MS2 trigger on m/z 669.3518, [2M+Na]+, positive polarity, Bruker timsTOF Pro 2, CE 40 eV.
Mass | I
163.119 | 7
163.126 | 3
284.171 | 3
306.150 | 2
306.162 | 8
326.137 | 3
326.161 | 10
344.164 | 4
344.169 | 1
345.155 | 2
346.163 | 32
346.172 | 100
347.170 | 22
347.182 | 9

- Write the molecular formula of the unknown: C17H23F2N3O
- In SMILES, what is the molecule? O=C(NC(c1ccccc1)C(F)F)N1CCN(C2CCC2)CC1
